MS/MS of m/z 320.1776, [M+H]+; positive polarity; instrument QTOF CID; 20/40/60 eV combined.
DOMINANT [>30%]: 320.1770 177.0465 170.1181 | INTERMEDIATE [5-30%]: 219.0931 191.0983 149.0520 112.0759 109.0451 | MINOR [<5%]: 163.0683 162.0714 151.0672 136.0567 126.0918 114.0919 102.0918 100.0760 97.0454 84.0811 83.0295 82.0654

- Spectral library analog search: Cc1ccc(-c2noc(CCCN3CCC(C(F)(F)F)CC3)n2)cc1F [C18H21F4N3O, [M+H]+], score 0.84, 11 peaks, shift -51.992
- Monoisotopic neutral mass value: 319.1696
- Formula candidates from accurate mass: C10H22FN9S (+0.1 ppm), C17H22FN3O2 (+2.3 ppm), C11H24F3N3O4 (-4.9 ppm), C14H26FN3O2S (-8.3 ppm), C15H21F4N3 (+9.9 ppm); 23 CHNOPSFCl formulas within 10 ppm
- What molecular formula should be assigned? C17H22FN3O2
- Which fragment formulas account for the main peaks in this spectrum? 219.0931 C12H12FN2O+; 177.0465 C9H6FN2O+; 149.0520 C8H6FN2+; 112.0759 C6H10NO+; 109.0451 C7H6F+
- Substructure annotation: tertiary amine; benzene ring; morpholine; aryl fluoride
- Elucidated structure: Cc1ccc(-c2noc(CCCN3CCOC(C)C3)n2)cc1F
